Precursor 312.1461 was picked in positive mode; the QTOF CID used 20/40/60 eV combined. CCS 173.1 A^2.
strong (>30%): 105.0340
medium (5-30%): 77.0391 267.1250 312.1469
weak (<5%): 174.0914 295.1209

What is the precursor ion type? [M+H]+. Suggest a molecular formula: C16H17N5O2. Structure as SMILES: N1(C(=O)c2ccccc2)CCN(c2cncc(C(N)=O)n2)CC1.
